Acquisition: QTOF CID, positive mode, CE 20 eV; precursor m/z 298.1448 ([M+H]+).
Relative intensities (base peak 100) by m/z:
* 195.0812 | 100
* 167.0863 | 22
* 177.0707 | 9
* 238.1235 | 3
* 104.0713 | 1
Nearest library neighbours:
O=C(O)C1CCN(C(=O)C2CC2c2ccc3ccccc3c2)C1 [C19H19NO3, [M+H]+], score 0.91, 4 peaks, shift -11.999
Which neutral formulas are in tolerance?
C18H19NO3 (+3.5 ppm), C9H24N5O2PS (-4.4 ppm), C16H16FN5 (-4.9 ppm), C13H19F4NO2 (+7.8 ppm); 24 CHNOPSFCl formulas within 10 ppm
Based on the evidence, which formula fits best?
C18H19NO3
Looking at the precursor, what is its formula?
C18H20NO3+
Assign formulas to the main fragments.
195.0812 C14H11O+; 177.0707 C14H9+; 167.0863 C13H11+
Structural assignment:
COC(=O)C(C)NC(=O)C1CC1c1cccc2ccccc12
